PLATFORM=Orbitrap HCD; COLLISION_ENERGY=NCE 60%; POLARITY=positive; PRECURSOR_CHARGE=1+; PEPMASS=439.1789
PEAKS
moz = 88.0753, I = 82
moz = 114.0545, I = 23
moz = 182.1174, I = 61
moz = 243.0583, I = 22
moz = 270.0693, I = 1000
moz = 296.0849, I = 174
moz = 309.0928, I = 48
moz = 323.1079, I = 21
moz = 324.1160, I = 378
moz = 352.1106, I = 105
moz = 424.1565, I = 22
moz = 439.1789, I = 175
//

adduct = [M+H]+
formula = C23H26N4O3S
name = 4-{1-[5-(4-METHOXYPHENYL)-[1,3]THIAZOLO[5,4-B]PYRIDIN-2-YL]PIPERIDINE-4-CARBONYL}MORPHOLINE
smiles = COc1ccc(-c2ccc3nc(N4CCC(C(=O)N5CCOCC5)CC4)sc3n2)cc1
